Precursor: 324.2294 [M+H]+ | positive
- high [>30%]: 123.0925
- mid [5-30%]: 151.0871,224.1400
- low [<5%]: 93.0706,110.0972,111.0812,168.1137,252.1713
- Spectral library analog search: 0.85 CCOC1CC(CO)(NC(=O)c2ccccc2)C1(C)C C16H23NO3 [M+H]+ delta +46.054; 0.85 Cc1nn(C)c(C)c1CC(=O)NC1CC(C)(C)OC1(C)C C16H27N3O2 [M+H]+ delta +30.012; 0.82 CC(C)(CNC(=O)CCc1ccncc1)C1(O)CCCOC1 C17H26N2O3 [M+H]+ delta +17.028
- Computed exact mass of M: 323.2209
- Candidate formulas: C17H29N3O3 (+3.8 ppm), C15H26FN7 (-3.9 ppm), C12H27F2N7O (-7.4 ppm), C10H26FN9O2 (+8.6 ppm); 16 CHNOPSFCl formulas within 10 ppm
- Predicted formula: C17H29N3O3
- Name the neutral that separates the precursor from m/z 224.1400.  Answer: C6H12O
- Connectivity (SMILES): CCOC1CC(O)(CNC(=O)Cc2c(C)nn(C)c2C)C1(C)C
- Instrument: Bruker timsTOF Pro 2
- Which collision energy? 40 eV
- CCS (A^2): 190.1
